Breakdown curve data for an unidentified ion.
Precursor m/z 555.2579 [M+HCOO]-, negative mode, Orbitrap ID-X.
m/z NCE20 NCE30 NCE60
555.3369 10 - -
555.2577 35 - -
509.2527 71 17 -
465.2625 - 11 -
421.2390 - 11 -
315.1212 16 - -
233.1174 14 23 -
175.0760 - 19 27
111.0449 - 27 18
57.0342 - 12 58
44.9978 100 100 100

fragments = 509.2527 C30H37O7-; 465.2625 C29H37O5-; 421.2390 C27H33O4-; 315.1212 C18H19O5-; 233.1174 C14H17O3-; 175.0760 C11H11O2-; 111.0449 C6H7O2-; 57.0342 C3H5O-
formula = C30H38O7
smiles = C=C1C(=O)OC2CC(C)C3(O)C=C(C(C)=O)C4(CC3CC12)C(=O)OC1CC(C)C(CCC(C)=O)=CCC14
